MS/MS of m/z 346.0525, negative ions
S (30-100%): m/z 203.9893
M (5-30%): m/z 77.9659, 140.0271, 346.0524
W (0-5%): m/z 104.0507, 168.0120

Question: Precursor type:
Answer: [M-H]-
Question: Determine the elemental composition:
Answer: C14H18ClNO5S
Question: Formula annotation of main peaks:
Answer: 203.9893 C7H7ClNO2S-, 104.0507 C7H6N-, 77.9659 NO2S-
Question: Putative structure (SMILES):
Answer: Cc1ccc(S(=O)(=O)NC2(CC(=O)O)CCOCC2)c(Cl)c1
Question: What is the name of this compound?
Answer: 2-[4-(2-chloro-4-methylbenzenesulfonamido)oxan-4-yl]acetic acid
Question: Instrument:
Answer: Bruker timsTOF Pro 2
Question: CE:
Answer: 20/40/60 eV combined
Question: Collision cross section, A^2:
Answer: 172.8
